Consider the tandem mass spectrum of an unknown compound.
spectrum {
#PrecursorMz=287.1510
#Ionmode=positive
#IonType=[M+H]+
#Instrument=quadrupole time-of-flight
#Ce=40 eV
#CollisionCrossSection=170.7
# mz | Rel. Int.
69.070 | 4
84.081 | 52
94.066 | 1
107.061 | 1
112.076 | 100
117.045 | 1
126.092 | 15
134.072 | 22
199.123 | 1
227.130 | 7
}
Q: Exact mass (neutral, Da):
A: 286.1430
Q: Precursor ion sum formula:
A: C15H19N4O2+
Q: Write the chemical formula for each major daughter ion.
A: 227.130 C13H15N4+; 134.072 C7H8N3+; 126.092 C7H12NO+; 112.076 C6H10NO+; 84.081 C5H10N+; 69.070 C5H9+
Q: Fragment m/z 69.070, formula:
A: C5H9+
Q: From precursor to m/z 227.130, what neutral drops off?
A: C2H4O2
Q: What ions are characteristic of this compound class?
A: 84.081 = tetrahydropyridinium (piperidine type)
Q: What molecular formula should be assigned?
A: C15H18N4O2
Q: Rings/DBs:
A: 9
Q: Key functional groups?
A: amide, benzene ring, piperidine, pyrazole
Q: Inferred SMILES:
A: CC(=O)N1CCCC(C(=O)Nc2ccc3c[nH]nc3c2)C1
